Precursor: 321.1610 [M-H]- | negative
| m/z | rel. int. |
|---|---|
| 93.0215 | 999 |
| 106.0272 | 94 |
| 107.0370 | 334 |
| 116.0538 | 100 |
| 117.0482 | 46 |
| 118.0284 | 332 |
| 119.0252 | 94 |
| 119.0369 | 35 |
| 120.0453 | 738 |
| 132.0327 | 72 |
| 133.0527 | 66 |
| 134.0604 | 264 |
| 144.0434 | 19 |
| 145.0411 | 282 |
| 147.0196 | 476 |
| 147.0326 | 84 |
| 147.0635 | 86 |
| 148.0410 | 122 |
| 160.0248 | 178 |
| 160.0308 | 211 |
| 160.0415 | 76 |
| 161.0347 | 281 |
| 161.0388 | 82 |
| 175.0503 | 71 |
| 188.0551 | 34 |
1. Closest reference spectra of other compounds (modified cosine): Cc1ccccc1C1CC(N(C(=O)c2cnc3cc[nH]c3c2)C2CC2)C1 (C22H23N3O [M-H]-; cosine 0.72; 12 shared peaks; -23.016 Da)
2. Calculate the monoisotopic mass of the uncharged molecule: 322.1681
3. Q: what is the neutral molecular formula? C20H22N2O2
4. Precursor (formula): C20H21N2O2-
5. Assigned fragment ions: 161.0347 C8H5N2O2-; 148.0410 C8H6NO2-; 147.0196 C7H3N2O2-; 145.0411 C8H5N2O-; 134.0604 C8H8NO-; 119.0252 C6H3N2O-; 107.0370 C6H5NO-; 93.0215 C5H3NO-
6. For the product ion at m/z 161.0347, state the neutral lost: C12H16
7. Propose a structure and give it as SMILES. Cc1ccccc1C1CC(N(C(=O)c2cncc(O)c2)C2CC2)C1
8. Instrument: Bruker timsTOF Pro 2
9. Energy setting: 60 eV
10. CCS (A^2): 190.2
